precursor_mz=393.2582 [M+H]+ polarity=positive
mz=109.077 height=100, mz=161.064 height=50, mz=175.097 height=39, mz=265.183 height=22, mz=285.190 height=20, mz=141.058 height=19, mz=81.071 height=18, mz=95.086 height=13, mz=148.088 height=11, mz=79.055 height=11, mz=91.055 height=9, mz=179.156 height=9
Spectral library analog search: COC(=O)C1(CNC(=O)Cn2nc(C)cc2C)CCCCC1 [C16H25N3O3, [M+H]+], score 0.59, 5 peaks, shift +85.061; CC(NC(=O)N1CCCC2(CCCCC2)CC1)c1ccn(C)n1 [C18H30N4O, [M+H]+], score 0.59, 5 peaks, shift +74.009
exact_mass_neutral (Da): 392.2500
What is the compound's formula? C20H30F2N6
The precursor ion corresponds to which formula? C20H31F2N6+
Proposed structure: C1CCC2(CC1)CCN(c1nnc(Cn3nc(C)cc3C)n1CC(F)F)CC2
Which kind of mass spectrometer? Bruker timsTOF Pro 2
Collision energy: 60 eV
CCS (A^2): 197.2
